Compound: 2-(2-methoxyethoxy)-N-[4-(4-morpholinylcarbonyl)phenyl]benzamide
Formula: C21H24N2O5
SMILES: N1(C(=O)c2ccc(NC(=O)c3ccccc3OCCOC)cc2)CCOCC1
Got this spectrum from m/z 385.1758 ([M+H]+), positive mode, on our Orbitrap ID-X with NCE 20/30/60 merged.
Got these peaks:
mz,intensity,formula
61.028,77,C2H5O2+
91.054,41,C7H7+
119.049,64,C8H7O+
121.028,12,C7H5O2+
179.070,100,C10H11O3+
197.081,39,
298.107,17,C17H16NO4+
385.176,27,C21H25N2O5+
